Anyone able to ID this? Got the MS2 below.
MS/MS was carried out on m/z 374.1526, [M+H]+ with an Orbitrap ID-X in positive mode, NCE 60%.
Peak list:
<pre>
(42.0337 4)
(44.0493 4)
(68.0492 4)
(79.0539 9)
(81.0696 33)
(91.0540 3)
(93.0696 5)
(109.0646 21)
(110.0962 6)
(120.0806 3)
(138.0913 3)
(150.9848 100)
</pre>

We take [M+H]+, so the intact neutral weighs 374.1526 - 1.0073 = 373.1453 Da.
Taking C19H23N3O3S from the 45 candidates at 5 ppm (-1.8 ppm error, RDBE 10).
How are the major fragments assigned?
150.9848 C7H3O2S+, loss of C12H21N3O
110.0962 C7H12N+, loss of C12H12N2O3S
109.0646 C7H9O+, loss of C12H15N3O2S
93.0696 C7H9+, loss of C12H15N3O3S
81.0696 C6H9+, loss of C13H15N3O3S
79.0539 C6H7+, loss of C13H17N3O3S
68.0492 C4H6N+, loss of C15H18N2O3S
Cleaved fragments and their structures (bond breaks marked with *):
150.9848 *C(=O)c1cc2occc2s1
110.0962 *C1CC12CCNCC2
68.0492 *CCNCC*
What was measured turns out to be O=C(c1cc2occc2s1)N1CCN(C(=O)C2CC23CCNCC3)CC1, i.e. C19H23N3O3S.
